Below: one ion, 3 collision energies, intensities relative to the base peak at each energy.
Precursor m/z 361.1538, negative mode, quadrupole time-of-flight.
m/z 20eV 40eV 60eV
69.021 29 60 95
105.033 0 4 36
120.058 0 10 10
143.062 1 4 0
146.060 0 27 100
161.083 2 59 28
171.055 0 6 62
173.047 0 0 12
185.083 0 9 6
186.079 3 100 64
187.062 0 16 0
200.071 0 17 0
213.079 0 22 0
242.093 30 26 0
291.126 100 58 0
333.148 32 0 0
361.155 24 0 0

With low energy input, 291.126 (C17H15N4O-) is the prominent product ion; with high energy input, 146.060 (C9H8NO-) is.
1. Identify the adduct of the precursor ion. [M-H]-
2. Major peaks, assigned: 291.126 C17H15N4O-, 213.079 C11H9N4O-, 187.062 C9H7N4O-, 186.079 C9H8N5-, 173.047 C8H5N4O-, 161.083 C8H9N4-, 146.060 C9H8NO-, 69.021 CHN4-
3. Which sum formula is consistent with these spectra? C18H18N8O
4. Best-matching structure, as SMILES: Cc1nn(C)c2ncc(NC(=O)C(Cc3ccccc3)n3cnnn3)cc12
